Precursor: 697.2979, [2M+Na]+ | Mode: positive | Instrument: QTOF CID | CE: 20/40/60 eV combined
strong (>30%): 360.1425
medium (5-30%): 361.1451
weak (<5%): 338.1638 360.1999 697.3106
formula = C18H19N5O2
rdbe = 12
